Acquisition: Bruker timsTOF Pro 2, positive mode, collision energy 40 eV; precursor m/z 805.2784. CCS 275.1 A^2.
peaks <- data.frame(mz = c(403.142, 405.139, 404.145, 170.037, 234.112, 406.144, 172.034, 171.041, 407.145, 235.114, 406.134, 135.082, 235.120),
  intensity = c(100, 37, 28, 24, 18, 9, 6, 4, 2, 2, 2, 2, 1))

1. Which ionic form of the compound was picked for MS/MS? [2M+H]+
2. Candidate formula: C21H23ClN2O4
3. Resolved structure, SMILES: COc1ccc(CCNC(=O)C2CC(=O)N(c3cc(Cl)ccc3OC)C2)cc1
